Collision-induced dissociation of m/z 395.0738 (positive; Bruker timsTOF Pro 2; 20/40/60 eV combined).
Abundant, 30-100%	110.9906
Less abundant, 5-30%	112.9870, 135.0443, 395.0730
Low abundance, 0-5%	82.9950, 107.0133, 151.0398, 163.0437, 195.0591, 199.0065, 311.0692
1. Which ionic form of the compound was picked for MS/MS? [M+H]+
2. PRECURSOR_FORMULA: C17H19N2O5S2+
3. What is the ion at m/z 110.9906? C5H3OS+
4. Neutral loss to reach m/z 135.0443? C9H12N2O3S2
5. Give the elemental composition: C17H18N2O5S2
6. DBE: 10
7. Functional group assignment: amide, sulfonamide, benzene ring, piperazine, thiophene
8. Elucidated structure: c12ccc(S(=O)(=O)N3CCN(C(=O)c4cccs4)CC3)cc1OCCO2
